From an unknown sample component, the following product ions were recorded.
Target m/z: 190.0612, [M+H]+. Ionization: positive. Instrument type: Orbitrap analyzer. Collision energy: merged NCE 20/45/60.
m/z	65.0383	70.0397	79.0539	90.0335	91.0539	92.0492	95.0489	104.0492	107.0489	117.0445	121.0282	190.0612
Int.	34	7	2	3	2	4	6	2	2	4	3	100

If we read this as [M+H]+, the neutral should be 190.0612 - 1.0073 = 189.0539 Da.
For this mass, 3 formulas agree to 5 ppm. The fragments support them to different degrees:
C9H7N3O2 +0.5 ppm, 100%
C6H11ClF3N +3.8 ppm, 0%
C4H10F3N3S -4.4 ppm, 56%
The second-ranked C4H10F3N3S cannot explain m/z 95.0489, whereas C9H7N3O2 assigns it as C6H7O+.
We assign C9H7N3O2, which fits the MS/MS peaks best (+0.5 ppm; RDBE = 8).
Explained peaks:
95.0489 C6H7O+, loss of C3HN3O
70.0397 C2H4N3+, loss of C7H4O2
Which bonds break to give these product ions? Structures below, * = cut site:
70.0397 *n1cncn1
The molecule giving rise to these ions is O=C(O)c1cccc(-n2cncn2)c1 (C9H7N3O2).
